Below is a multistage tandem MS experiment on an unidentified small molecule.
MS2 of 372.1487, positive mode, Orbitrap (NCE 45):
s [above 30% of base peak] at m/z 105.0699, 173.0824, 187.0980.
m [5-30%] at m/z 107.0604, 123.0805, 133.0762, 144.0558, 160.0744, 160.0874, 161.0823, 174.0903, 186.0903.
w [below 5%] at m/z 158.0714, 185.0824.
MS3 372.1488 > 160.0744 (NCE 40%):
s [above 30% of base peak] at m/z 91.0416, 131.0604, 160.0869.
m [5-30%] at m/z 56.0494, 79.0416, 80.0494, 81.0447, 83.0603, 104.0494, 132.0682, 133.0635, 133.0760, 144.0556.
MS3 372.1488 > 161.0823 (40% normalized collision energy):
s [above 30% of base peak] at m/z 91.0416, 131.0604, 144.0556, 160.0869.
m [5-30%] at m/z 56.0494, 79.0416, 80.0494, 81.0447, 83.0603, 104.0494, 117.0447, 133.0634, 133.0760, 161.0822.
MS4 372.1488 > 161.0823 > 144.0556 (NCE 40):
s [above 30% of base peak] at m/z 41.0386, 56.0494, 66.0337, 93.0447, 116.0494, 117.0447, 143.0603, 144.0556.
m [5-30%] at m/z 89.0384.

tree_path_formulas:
C18H22N5O2S+ -(C10H14NO2S)-> C8H8N4+
C18H22N5O2S+ -(C10H13NO2S)-> C8H9N4+ -(H3N)-> C8H6N3+
adduct	[M+H]+
formula	C18H21N5O2S
smiles	Cc1ccc(C)c(S(=O)(=O)NCCNc2ccc(-n3cccc3)nn2)c1
